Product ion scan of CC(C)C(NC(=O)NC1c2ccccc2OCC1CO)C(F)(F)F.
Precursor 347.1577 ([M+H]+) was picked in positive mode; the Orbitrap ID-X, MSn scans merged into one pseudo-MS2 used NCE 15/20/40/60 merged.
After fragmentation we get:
Mz:163.075 abundance:100 id:C10H11O2+; Mz:133.065 abundance:90 id:C9H9O+; Mz:105.070 abundance:43 id:C8H9+
Mz:107.049 abundance:41 id:C7H7O+; Mz:79.054 abundance:23 id:C6H7+; Mz:77.039 abundance:18 id:C6H5+
Mz:145.065 abundance:17 id:C10H9O+; Mz:95.049 abundance:16 id:C6H7O+; Mz:103.054 abundance:12 id:C8H7+
Mz:91.054 abundance:8 id:C7H7+; Mz:115.054 abundance:8 id:C9H7+; Mz:51.023 abundance:8 id:C4H3+
Mz:57.033 abundance:6 id:C3H5O+; Mz:117.070 abundance:4 id:C9H9+; Mz:185.090 abundance:4 id:C6H12F3N2O+
Mz:55.018 abundance:2 id:C3H3O+
